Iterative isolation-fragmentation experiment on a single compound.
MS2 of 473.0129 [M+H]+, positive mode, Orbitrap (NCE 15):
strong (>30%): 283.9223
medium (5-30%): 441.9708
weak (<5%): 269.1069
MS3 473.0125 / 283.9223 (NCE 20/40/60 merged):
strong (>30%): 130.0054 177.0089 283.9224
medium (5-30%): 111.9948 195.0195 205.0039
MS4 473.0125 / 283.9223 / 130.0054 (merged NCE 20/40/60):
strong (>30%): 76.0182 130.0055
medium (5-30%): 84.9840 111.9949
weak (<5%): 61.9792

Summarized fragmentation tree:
C19H15BrClN6O2+, minus C10H11N3O gives C9H4BrClN3O+
Question: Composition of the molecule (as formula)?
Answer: C19H14BrClN6O2
Question: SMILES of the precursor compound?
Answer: CNC(=O)c1cc(C#N)cc(C)c1NC(=O)c1cc(Br)nn1-c1ncccc1Cl
Question: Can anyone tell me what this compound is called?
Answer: Cyantraniliprole
